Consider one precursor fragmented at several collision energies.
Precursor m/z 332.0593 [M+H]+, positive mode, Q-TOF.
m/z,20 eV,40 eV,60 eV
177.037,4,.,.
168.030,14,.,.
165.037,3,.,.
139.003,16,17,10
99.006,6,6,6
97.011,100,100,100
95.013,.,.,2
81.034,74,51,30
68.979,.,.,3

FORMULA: C16H13NO5S
SMILES: O=C(O)c1ccc(C(=O)N(Cc2ccco2)Cc2cccs2)o1
NAME: 5-{[(furan-2-yl)methyl][(thiophen-2-yl)methyl]carbamoyl}furan-2-carboxylic acid
